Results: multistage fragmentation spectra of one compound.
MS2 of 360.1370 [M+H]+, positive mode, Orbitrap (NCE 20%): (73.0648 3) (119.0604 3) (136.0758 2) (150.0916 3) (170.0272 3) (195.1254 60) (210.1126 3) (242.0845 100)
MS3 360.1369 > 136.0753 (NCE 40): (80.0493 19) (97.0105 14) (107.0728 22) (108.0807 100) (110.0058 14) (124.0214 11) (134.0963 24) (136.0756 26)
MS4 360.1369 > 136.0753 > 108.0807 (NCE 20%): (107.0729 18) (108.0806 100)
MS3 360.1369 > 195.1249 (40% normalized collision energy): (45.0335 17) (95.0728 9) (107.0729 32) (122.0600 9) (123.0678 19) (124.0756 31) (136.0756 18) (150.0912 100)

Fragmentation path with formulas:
C18H22N3O3S+ -(C10H12N2O2S)-> C8H10NO+ -(CO)-> C7H10N+
C18H22N3O3S+ -(C7H5N2OS)-> C11H17NO2+
- Which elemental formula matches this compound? C18H21N3O3S
- Any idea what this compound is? Rabeprazole
- Report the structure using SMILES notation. COCCCOc1ccnc(C[S+]([O-])c2nc3ccccc3[nH]2)c1C
